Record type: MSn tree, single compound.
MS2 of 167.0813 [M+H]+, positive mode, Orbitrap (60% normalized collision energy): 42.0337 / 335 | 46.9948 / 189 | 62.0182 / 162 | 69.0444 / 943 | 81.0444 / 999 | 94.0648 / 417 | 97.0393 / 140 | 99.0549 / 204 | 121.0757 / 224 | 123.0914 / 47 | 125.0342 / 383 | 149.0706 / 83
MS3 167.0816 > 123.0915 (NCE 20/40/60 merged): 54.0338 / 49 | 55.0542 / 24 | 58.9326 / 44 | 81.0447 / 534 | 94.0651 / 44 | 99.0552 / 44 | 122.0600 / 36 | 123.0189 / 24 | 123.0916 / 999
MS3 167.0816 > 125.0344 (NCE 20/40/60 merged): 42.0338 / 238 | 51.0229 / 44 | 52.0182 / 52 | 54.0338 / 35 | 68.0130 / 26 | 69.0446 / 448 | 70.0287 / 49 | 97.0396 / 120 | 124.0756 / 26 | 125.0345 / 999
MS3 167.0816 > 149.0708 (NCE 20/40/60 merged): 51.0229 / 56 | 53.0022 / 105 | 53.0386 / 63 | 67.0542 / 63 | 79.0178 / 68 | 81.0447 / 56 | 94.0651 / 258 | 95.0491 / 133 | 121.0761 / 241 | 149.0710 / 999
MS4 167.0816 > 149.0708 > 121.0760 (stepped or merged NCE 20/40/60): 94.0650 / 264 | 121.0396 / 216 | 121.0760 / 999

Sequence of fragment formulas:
C8H11N2O2+ -(CO2)-> C7H11N2+
C8H11N2O2+ -(C3H6)-> C5H5N2O2+
C8H11N2O2+ -(H2O)-> C8H9N2O+ -(CO)-> C7H9N2+
Candidate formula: C8H10N2O2. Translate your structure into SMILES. O=C(O)c1cnn2c1CCCC2.
